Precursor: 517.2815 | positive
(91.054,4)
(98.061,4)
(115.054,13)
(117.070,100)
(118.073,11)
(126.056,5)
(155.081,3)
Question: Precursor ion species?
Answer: [2M+H]+
Question: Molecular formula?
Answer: C15H18N2O2
Question: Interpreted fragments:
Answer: 126.056 C6H8NO2+; 117.070 C9H9+; 115.054 C9H7+; 98.061 C5H8NO+; 91.054 C7H7+
Question: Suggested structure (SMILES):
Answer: c1ccc(C=CCNC(=O)C2CC(=O)N(C)C2)cc1
Question: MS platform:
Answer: Bruker timsTOF Pro 2
Question: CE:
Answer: 60 eV
Question: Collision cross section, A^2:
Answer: 221.6
